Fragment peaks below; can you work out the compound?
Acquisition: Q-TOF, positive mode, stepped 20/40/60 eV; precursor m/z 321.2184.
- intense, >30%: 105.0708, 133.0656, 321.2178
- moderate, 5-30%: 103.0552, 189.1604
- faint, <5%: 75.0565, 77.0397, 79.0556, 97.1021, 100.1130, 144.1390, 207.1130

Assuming [M+H]+, subtracting the adduct gives 321.2184 - 1.0073 = 320.2111 Da for the neutral.
For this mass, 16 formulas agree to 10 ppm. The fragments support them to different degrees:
C18H28N2O3 +3.5 ppm, 100%
C16H25FN6 -4.2 ppm, 89%
C23H28O -9.0 ppm, 87%
Assigning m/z 189.1604 as C9H21N2O2+ works for C18H28N2O3; the same peak has no subformula in C16H25FN6.
C18H28N2O3 (+3.5 ppm, RDBE 6) gives the best fit to the product ions.
The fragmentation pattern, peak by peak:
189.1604 C9H21N2O2+, loss of C9H8O
133.0656 C9H9O+, loss of C9H20N2O2
105.0708 C8H9+, loss of C10H20N2O3
103.0552 C8H7+, loss of C10H22N2O3
79.0556 C6H7+, loss of C12H22N2O3
77.0397 C6H5+, loss of C12H24N2O3; phenyl
75.0565 C2H7N2O+, loss of C16H22O2
Annotated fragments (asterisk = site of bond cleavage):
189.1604 *NC(=O)CNC(CCO)C(C)(C)C
133.0656 *C1CCOc2ccccc21
79.0556 *c1ccccc1*
77.0397 *c1ccccc1*
So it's CC(C)(C)C(CCO)NCC(=O)NC1CCOc2ccccc21, which fits C18H28N2O3.
